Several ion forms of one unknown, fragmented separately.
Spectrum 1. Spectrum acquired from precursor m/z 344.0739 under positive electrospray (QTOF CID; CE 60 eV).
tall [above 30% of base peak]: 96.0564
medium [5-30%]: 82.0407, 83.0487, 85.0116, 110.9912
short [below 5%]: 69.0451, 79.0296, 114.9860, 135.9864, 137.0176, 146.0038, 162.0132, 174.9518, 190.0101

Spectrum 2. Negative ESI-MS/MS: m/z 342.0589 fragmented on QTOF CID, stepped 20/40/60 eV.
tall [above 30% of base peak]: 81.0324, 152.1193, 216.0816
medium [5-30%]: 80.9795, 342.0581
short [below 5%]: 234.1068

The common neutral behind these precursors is 343.0666 from 344.0739 as [M+H]+; 343.0662 from 342.0589 as [M-H]-.
{"formula": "C13H17N3O4S2", "fragments": "from the [M-H]- precursor, 216.0816 C8H14N3O2S-, 152.1193 C8H14N3-, 80.9795 C4HS-", "smiles": "CC(C)CCn1ccc(NS(=O)(=O)c2cc(C(=O)O)cs2)n1"}
